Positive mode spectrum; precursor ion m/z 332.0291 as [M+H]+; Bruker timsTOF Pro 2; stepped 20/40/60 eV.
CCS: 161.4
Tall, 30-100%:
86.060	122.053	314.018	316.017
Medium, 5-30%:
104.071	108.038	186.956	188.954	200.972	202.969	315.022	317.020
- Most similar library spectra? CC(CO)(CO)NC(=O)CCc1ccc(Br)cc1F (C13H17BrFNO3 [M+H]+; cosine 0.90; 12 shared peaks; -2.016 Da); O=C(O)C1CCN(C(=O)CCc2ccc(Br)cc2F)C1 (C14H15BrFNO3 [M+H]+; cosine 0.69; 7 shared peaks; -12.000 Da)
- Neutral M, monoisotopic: 331.0219
- Write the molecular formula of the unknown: C13H15BrFNO3
- Formula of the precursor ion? C13H16BrFNO3+
- Determine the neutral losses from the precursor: H2O (water) to 314.018
- Inferred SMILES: CC(CNC(=O)CCc1ccc(Br)cc1F)C(=O)O
- Common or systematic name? 3-[3-(4-bromo-2-fluorophenyl)propanamido]-2-methylpropanoic acid
